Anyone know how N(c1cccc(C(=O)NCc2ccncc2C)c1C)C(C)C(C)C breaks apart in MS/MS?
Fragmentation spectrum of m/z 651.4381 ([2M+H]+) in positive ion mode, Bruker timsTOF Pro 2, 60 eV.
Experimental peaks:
<Mz>108.0814 134.0620 149.0717 152.0160 178.1599 256.1440 326.2216</Mz>
<height>0.06 0.03 0.17 0.02 0.05 1.00 0.13</height>
<assignment>"C7H10N+" "C8H8NO+" "C8H9N2O+" "" "C12H20N+" "" ""</assignment>
